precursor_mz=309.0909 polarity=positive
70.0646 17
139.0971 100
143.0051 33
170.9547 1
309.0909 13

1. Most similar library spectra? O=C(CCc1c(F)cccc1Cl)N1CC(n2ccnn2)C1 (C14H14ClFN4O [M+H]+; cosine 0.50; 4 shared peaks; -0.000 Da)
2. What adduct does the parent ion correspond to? [M+H]+
3. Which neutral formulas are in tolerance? C14H14ClFN4O (-1.3 ppm), C9H14ClF5N4 (+2.9 ppm), C12H18FO6P (+3.6 ppm); 35 CHNOPSFCl formulas within 5 ppm
4. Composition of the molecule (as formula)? C14H14ClFN4O
5. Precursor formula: C14H15ClFN4O+
6. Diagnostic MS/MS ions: 70.0646 = pyrrolinium (proline/pyrrolidine immonium)
7. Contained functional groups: amide; benzene ring; pyrrolidine; aryl fluoride; aryl chloride
8. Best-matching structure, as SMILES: O=C(Cc1c(F)cccc1Cl)N1CCC(n2nccn2)C1
9. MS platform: Orbitrap ID-X
10. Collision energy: NCE 30
